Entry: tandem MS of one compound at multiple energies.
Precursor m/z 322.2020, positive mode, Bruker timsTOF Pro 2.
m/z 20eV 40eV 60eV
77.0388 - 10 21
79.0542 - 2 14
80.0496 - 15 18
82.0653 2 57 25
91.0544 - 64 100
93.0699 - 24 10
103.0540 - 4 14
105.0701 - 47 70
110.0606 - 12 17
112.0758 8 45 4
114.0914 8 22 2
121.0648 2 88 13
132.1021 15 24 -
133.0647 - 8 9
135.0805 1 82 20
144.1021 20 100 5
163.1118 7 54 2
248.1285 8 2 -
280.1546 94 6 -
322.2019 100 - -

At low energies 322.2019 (C18H28NO4+) dominates the spectrum; 91.0544 (C7H7+) does so at high energies.
{"adduct": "[M+H]+", "formula": "C18H27NO4", "smiles": "O(CC(=O)N1CC(OC)CC1CO)c1cc(C)ccc1C(C)C"}
